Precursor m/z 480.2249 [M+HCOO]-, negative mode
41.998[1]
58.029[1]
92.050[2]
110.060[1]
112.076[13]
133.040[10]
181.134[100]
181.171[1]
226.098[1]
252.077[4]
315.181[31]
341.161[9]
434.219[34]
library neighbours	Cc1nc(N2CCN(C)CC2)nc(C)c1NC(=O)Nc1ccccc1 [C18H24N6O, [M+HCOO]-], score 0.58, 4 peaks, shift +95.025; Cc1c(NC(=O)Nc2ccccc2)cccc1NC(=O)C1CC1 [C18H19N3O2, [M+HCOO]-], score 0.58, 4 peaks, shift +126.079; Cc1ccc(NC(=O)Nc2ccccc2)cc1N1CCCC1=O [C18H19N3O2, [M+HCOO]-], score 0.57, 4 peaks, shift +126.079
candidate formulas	C24H29N5O3 (-0.8 ppm), C23H37Cl2F2N (-1.0 ppm), C13H34FN7O6S (-1.9 ppm); 46 CHNOPSFCl formulas within 5 ppm
formula	C24H29N5O3
fragments	434.219 C24H28N5O3-, 341.161 C18H21N4O3-, 315.181 C17H23N4O2-, 252.077 C14H10N3O2-, 112.076 C6H10NO-
neutral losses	CH2O2 (formic acid from the adduct) to 434.219
smiles	O=C(Nc1ccccc1)Nc1ccc(NC(=O)N2CCCC(C(=O)NCC3CC3)C2)cc1
name	N3-(CYCLOPROPYLMETHYL)-N1-{4-[(PHENYLCARBAMOYL)AMINO]PHENYL}PIPERIDINE-1,3-DICARBOXAMIDE
instrument	Orbitrap ID-X
collision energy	merged NCE 15/20/60
